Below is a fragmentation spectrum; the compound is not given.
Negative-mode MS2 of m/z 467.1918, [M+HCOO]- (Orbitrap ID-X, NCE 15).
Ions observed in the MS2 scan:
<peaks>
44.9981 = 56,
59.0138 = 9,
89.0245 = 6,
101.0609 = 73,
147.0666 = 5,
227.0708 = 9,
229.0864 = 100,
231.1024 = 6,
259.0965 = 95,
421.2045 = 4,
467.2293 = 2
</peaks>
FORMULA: C22H30O8
CLASS: Terpene lactones
SMILES: O1C(=O)C(=C)C2C1C=C(CO)CCC=C(CO)C(OC(C)=O)C2OC(=O)C(C)CC
REPORTED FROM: Acanthospermum hispidum
